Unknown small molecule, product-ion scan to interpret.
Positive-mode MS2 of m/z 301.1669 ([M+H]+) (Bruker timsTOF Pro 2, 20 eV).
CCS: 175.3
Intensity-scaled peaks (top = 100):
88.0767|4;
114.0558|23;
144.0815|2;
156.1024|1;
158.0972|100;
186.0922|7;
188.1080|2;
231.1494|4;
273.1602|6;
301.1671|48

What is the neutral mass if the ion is [M+H]+? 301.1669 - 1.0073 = 300.1596 Da.
Got 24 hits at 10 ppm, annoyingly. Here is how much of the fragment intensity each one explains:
C16H20N4O2 +3.3 ppm, 100%
C9H17FN10O +8.5 ppm, 84%
C11H18F2N8 -8.7 ppm, 71%
Peak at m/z 114.0558: consistent with C5H8NO2+ from C16H20N4O2, impossible for C9H17FN10O.
C16H20N4O2 (+3.3 ppm, RDBE 9) gives the best fit to the product ions.
Main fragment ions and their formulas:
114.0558 C5H8NO2+, loss of C11H13N3
88.0767 C4H10NO+, loss of C12H11N3O
The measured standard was 2-[5-methyl-1-(4-methylphenyl)-1H-1,2,3-triazol-4-yl]-1-(morpholin-4-yl)ethan-1-one (C16H20N4O2), SMILES Cc1ccc(-n2nnc(CC(=O)N3CCOCC3)c2C)cc1.
